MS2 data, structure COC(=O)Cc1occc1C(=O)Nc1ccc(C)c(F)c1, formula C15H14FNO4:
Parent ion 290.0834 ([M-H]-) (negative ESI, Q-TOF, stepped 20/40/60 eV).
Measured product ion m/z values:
masses = [79.0194,105.0225,107.0141,124.0161,125.0404,202.0677,258.0581,290.0840]
heights = [0.06,0.07,0.06,0.04,0.02,0.02,1.00,0.03]
